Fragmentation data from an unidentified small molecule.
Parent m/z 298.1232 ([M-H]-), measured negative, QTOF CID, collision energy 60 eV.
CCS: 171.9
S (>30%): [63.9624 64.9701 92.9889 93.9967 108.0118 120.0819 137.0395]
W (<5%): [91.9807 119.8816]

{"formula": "C13H21N3O3S", "smiles": "CCc1cccc(NC(=O)CN(C)S(=O)(=O)N(C)C)c1"}
